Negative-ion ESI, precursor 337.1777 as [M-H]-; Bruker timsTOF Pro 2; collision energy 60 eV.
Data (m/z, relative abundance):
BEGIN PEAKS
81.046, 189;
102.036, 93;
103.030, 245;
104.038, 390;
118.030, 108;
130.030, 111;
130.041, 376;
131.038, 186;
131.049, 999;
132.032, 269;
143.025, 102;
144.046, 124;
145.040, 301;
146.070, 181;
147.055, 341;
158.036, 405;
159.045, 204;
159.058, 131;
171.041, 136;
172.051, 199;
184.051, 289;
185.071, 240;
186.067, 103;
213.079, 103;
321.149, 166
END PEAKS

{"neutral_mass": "338.1855", "precursor_ion": "C18H21N6O-", "formula": "C18H22N6O", "smiles": "Cn1cc(-c2c[nH]cc2C(=O)N2CCC(c3ccnn3C)CC2)cn1"}
